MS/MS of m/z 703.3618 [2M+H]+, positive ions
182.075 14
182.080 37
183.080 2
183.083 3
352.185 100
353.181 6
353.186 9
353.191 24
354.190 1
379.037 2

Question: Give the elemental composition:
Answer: C18H23F2N3O2
Question: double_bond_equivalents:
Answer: 8
Question: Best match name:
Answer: N-{1-[2-(6,7-difluoro-1,2,3,4-tetrahydroquinolin-1-yl)acetyl]piperidin-3-yl}acetamide
Question: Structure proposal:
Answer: CC(=O)NC1CCCN(C(=O)CN2CCCc3cc(F)c(F)cc32)C1
Question: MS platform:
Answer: Bruker timsTOF Pro 2
Question: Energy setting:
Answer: 40 eV
Question: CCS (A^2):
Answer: 248.1
